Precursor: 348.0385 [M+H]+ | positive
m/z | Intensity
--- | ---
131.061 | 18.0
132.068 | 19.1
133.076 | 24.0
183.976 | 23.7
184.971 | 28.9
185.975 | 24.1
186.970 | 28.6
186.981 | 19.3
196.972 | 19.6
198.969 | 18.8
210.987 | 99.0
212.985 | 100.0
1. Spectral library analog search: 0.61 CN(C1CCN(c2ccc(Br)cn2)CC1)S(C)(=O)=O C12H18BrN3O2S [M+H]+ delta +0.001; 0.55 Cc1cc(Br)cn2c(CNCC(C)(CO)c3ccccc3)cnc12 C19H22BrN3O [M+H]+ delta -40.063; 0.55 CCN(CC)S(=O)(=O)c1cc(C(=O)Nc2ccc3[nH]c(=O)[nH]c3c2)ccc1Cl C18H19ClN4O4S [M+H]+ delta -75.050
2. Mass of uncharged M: 347.0303
3. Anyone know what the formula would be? C12H18BrN3O2S
4. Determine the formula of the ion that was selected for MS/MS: C12H19BrN3O2S+
5. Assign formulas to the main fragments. 210.987 C8H8BrN2+, 196.972 C7H6BrN2+, 184.971 C6H6BrN2+, 183.976 C7H7BrN+, 133.076 C8H9N2+
6. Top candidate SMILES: CN(C1CCN(c2cncc(Br)c2)CC1)S(C)(=O)=O
7. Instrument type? Bruker timsTOF Pro 2
8. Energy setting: 60 eV
9. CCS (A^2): 170.8
